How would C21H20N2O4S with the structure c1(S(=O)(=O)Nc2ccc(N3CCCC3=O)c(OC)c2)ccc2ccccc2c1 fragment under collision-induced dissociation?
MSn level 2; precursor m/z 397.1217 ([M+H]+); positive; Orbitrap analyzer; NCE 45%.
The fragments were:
205.0970:999 137.0708:266 163.0865:188 69.0333:161 206.1049:130 178.1101:118 162.0912:111 173.0709:38 177.1022:37 147.0679:28 150.0787:25 176.0704:25
